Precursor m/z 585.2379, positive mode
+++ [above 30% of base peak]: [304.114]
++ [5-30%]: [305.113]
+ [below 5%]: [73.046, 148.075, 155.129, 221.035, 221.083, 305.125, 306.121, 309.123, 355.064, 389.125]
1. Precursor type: [2M+Na]+
2. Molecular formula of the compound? C12H18F3NO3
3. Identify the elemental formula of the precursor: C24H36F6N2NaO6+
4. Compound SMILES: CC(CC(=O)N1CCCCC1CC(=O)O)C(F)(F)F
5. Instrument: Bruker timsTOF Pro 2
6. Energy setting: 40 eV
7. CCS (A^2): 223.7
